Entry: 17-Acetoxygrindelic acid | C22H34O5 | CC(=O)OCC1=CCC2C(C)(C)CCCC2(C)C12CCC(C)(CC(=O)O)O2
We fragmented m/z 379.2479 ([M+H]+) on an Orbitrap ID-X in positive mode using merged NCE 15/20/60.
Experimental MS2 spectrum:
69.0696:9
93.0696:6
95.0852:7
131.0702:8
145.1011:17
157.0859:6
159.1167:14
171.1170:8
201.1638:100
241.1950:11
301.2163:14
319.2266:57
